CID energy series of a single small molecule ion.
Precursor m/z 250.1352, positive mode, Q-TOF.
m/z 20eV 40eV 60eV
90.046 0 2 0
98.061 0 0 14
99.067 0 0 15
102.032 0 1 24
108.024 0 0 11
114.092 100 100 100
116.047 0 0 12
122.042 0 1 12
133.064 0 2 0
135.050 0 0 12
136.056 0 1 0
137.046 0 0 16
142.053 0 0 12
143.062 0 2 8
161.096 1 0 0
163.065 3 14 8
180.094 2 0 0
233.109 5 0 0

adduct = [M+H]+
fragments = 163.065 C9H8FN2+; 142.053 C9H6N2+; 135.050 C8H6FN+; 122.042 C7H5FN+; 114.092 C6H12NO+; 108.024 C6H3FN+; 102.032 C7H4N+; 99.067 C5H9NO+
formula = C13H16FN3O
smiles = CC(C)C(=O)NCCNc1ccc(C#N)cc1F
name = N-{2-[(4-cyano-2-fluorophenyl)amino]ethyl}-2-methylpropanamide
